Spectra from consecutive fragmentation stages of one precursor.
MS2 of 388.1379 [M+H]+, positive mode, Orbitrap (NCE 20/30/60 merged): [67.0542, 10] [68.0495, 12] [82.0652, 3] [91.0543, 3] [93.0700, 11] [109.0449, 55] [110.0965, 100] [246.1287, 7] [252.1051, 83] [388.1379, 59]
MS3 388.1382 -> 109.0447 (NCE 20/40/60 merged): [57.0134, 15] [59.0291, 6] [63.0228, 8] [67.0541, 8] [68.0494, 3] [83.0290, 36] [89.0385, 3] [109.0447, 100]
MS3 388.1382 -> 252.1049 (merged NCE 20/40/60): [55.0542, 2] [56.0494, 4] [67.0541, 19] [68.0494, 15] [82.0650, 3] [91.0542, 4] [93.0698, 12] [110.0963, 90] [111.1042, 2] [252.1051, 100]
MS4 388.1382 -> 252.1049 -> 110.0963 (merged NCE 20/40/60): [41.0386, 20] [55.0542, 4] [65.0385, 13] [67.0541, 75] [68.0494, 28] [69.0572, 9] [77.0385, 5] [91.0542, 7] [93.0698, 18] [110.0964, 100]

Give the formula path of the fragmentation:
C21H23FNO3S+ -(C14H17NO3S)-> C7H6F+
C21H23FNO3S+ -(C8H5FO)-> C13H18NO2S+ -(C6H6O2S)-> C7H12N+
FORMULA	C21H22FNO3S
SMILES	O=C(Cc1ccc(F)cc1)N1C2CCC1CC(S(=O)(=O)c1ccccc1)C2
